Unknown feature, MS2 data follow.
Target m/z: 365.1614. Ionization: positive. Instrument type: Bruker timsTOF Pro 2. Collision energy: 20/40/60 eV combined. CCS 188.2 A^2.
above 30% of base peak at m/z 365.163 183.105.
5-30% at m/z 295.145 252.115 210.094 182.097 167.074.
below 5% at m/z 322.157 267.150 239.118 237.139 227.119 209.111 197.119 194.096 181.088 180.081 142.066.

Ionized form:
[M+H]+
What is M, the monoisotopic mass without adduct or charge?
364.1535
What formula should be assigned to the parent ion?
C20H21N4O3+
Based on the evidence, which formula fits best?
C20H20N4O3
Best-matching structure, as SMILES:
Cc1ccc2nc(C3CC3)cc(C(=O)N3CCOCC3c3ncon3)c2c1
